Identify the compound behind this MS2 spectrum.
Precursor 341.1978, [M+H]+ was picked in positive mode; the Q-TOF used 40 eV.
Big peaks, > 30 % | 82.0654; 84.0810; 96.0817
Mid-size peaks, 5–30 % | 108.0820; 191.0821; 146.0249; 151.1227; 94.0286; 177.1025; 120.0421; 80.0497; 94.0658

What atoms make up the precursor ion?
C19H25N4O2+
What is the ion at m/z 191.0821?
C10H11N2O2+
Q: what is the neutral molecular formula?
C19H24N4O2
Count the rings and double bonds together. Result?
10
Which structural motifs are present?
amide, secondary amine, benzene ring, piperidine
Assigned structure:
O=C(c1cccc(NC(=O)c2cccn2C2CCNCC2)c1)N(C)C
